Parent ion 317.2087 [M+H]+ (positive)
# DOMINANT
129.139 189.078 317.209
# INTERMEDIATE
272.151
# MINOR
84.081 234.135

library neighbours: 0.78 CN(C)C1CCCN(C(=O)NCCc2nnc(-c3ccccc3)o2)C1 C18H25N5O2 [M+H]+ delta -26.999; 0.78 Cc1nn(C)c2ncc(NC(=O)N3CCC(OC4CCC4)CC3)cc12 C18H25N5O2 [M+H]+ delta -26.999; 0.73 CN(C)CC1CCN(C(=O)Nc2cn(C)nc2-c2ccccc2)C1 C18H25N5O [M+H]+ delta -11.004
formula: C16H24N6O
precursor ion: C16H25N6O+
fragments: 272.151 C14H18N5O+; 189.078 C9H9N4O+; 129.139 C7H17N2+
neutral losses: C2H7N (dimethylamine or ethylamine) to 272.151
groups: amide; tertiary amine; piperidine; pyrimidine
smiles: Cc1cc(C)n2nc(CC(=O)N3CCC(N(C)C)CC3)nc2n1
instrument: Bruker timsTOF Pro 2
collision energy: 20 eV
ccs: 172.6
